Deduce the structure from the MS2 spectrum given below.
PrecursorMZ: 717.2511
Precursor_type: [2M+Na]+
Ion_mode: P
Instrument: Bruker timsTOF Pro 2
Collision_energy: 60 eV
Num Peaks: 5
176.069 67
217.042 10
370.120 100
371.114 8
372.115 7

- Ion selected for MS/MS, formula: C34H42N6NaO6S2+
- MS2 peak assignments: 176.069 C8H11NNaO2+
- Which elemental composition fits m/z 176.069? C8H11NNaO2+
- Which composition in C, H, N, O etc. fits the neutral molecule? C17H21N3O3S
- Please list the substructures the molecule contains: amide, furan, thiazole
- Resolved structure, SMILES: Cc1cc(-c2csc(NC(=O)CCCNC(=O)C3CC3)n2)c(C)o1
